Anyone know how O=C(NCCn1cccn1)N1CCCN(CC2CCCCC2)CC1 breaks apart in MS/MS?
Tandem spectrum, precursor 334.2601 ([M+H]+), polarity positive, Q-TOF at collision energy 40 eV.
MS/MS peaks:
# large (above 30% of base peak)
197.2020; 138.0669
# medium (5-30%)
195.1500; 169.1706; 154.1599; 95.0609; 266.2229; 127.0876; 195.1863
# small (below 5%)
101.1078; 223.1817; 140.1445; 126.1286; 97.1016
Ion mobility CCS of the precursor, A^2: 177.3
